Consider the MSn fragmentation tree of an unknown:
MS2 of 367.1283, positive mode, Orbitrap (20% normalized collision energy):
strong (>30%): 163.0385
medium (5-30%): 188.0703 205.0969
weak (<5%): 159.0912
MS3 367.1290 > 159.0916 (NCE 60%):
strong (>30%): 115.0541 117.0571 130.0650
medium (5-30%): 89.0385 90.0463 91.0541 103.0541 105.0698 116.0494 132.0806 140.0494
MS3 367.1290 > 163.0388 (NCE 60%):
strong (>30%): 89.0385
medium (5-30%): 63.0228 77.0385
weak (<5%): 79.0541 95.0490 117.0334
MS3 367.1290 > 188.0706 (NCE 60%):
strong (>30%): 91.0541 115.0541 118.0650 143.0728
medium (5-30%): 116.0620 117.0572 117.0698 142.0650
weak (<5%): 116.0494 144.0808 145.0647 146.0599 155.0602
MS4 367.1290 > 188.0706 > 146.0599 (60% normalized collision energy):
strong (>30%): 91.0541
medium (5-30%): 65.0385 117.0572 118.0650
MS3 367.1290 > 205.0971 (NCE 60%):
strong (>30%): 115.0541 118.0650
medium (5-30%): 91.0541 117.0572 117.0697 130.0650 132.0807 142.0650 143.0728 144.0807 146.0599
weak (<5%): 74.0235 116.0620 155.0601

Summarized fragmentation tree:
C20H19N2O5+ -(C10H8O5)-> C10H11N2+
C20H19N2O5+ -(C11H12N2O2)-> C9H7O3+
C20H19N2O5+ -(C9H9NO3)-> C11H10NO2+ -(C2H2O)-> C9H8NO+
C20H19N2O5+ -(C9H6O3)-> C11H13N2O2+
Ion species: [M+H]+. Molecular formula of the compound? C20H18N2O5. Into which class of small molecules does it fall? Organic acids and derivatives / Carboxylic acids and derivatives. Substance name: N-Caffeoyltryptophan. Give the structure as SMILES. O=C(C=Cc1ccc(O)c(O)c1)NC(Cc1c[nH]c2ccccc12)C(=O)O.
